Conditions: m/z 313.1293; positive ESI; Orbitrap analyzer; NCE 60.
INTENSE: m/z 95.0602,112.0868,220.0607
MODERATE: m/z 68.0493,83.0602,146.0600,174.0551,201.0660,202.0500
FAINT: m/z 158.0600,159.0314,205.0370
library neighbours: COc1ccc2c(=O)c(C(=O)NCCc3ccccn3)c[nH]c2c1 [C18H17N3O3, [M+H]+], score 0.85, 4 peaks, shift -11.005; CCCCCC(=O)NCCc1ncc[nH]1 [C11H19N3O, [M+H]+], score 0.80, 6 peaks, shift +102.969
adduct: [M+H]+
formula: C16H16N4O3
precursor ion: C16H17N4O3+
smiles: [nH]1cncc1CCNC(=O)c1c[nH]c2cc(OC)ccc2c1=O
